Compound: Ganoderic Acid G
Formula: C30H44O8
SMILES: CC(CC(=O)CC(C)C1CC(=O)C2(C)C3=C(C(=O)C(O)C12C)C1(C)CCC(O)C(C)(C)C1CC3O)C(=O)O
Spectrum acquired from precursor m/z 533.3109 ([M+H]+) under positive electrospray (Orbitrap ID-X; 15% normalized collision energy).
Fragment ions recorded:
(139.0748 10%) (C8H11O2+) / (349.2156 11%) (C24H29O2+) / (367.2262 13%) (C24H31O3+) / (385.2023 6%) (C23H29O5+) / (433.2756 5%) / (443.2573 6%) / (451.2839 34%) (C29H39O4+) / (461.2677 20%) (C30H37O4+) / (469.2940 20%) (C29H41O5+) / (479.2792 52%) (C30H39O5+) / (497.2894 100%) (C30H41O6+) / (515.3002 98%) (C30H43O7+)
